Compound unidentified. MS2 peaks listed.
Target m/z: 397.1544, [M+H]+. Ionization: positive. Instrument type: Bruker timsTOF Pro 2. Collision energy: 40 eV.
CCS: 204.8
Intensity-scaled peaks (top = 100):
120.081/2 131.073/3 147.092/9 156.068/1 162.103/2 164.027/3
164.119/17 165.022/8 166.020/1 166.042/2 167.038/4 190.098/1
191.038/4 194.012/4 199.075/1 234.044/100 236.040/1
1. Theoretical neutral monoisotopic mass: 396.1465
2. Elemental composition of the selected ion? C20H22ClN6O+
3. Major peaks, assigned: 234.044 C11H9ClN3O+; 191.038 C10H8ClN2+; 164.119 C9H14N3+; 147.092 C9H11N2+; 131.073 C9H9N+
4. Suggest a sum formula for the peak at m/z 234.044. C11H9ClN3O+
5. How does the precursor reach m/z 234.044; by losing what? C9H13N3
6. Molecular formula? C20H21ClN6O
7. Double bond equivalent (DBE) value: 13
8. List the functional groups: urea; benzene ring; piperidine; pyrazole; pyrimidine; aryl chloride
9. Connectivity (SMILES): Cc1cc(NC(=O)N2CCC(c3ccncn3)CC2)nn1-c1ccc(Cl)cc1
